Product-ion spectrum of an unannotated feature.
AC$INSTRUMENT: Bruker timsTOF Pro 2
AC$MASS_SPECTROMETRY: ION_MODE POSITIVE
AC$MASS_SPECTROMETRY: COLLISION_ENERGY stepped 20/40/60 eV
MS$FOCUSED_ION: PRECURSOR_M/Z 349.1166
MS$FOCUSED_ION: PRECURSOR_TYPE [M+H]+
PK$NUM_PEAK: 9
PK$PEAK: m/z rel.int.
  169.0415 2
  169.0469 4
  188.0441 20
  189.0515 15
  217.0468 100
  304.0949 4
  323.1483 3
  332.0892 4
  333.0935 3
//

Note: [M+H]+ assumed; M = 349.1166 - 1.0073 = 348.1093 Da.
Accurate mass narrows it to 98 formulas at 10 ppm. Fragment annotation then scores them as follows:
C14H21ClN2O6 +1.5 ppm, 98%
C18H15F3N2O2 +2.2 ppm, 98%
C16H12N8O2 +2.9 ppm, 98%
The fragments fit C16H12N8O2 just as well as C18H15F3N2O2, but the true formula is C18H15F3N2O2 (+2.2 ppm, RDBE 11).
So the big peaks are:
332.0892 C18H13F3NO2+, loss of ammonia (H3N)
304.0949 C17H13F3NO+, loss of formamide (or NH3 + CO) (CH3NO)
189.0515 C12H7F2+, loss of C6H9FN2O2
Likely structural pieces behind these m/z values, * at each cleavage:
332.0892 *C(=O)C1CC(F)CN1C(=O)c1ccc(-c2ccc(F)cc2)cc1F
304.0949 *C1CC(F)CN1C(=O)c1ccc(-c2ccc(F)cc2)cc1F
189.0515 *c1ccc(-c2ccc(F)cc2)cc1F
Confirmed: NC(=O)C1CC(F)CN1C(=O)c1ccc(-c2ccc(F)cc2)cc1F (C18H15F3N2O2).
Be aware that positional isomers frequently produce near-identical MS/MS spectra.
